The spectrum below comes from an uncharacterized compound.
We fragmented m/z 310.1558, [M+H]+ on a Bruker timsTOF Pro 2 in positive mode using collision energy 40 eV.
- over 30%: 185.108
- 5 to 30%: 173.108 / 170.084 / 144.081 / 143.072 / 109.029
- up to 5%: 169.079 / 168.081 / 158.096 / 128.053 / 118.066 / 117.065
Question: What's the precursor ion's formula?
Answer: C18H20N3O2+
Question: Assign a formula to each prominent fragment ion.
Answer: 185.108 C12H13N2+, 173.108 C11H13N2+, 109.029 C6H5O2+
Question: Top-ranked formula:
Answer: C18H19N3O2
Question: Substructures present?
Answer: amide; benzene ring; furan; pyrazole
Question: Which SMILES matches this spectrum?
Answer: Cc1ccc(C(=O)NCc2c(C)nn(-c3ccccc3)c2C)o1
